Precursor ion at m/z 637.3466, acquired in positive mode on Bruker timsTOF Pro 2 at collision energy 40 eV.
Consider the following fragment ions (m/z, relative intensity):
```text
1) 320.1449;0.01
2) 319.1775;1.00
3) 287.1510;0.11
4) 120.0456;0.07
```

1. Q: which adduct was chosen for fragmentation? [2M+H]+
2. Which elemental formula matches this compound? C16H22N4O3
3. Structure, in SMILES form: COCCN1C(=O)NC2CN(C(=O)c3cccnc3C)CCC21
4. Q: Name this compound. (3aR,7aS)-1-(2-methoxyethyl)-5-(2-methylpyridine-3-carbonyl)-octahydro-1H-imidazo[4,5-c]pyridin-2-one
